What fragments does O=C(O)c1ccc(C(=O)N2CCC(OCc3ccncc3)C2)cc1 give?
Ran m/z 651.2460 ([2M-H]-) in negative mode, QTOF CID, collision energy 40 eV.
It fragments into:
LARGE [> 30 %]:
325.1206 [C18H17N2O4-]
MEDIUM [5–30 %]:
108.0459 [C6H6NO-], 281.1294 [C17H17N2O2-]
SMALL [≤ 5 %]:
202.0882 [C12H12NO2-]
Collision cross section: 251.6
